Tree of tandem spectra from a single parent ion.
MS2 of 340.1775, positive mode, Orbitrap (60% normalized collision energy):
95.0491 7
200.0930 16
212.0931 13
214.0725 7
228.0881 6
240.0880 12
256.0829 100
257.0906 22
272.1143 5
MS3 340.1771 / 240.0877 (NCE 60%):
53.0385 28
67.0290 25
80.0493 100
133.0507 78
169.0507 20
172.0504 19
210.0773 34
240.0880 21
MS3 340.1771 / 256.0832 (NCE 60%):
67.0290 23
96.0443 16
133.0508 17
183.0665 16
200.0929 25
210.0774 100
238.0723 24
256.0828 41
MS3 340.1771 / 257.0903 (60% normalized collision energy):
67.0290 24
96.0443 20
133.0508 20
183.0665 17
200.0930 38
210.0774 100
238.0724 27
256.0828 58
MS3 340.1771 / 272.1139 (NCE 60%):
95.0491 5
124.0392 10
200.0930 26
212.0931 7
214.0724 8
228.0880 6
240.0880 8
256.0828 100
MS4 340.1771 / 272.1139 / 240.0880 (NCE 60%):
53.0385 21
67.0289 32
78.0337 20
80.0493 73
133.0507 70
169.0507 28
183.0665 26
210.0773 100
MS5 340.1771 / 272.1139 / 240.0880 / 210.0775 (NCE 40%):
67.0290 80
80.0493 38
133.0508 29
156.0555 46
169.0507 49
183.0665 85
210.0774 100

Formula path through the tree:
C18H22N5O2+, minus C6H12O gives C12H10N5O+
C18H22N5O2+, minus C6H12 gives C12H10N5O2+
C18H22N5O2+, minus C6H11 gives C12H11N5O2+
C18H22N5O2+, minus C5H8 gives C13H14N5O2+, minus CH4O gives C12H10N5O+, minus CH2O gives C11H8N5+
The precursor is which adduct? [M+H]+
Proposed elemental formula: C18H21N5O2
Report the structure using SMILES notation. COc1ccc(Nc2ncnc3c2ncn3C)cc1OC1CCCC1
